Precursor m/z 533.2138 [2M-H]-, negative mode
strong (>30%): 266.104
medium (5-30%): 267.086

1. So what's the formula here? C13H17NO5
2. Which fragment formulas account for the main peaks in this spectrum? 266.104 C13H16NO5-
3. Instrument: Bruker timsTOF Pro 2
4. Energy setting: 20 eV
5. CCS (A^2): 223.2
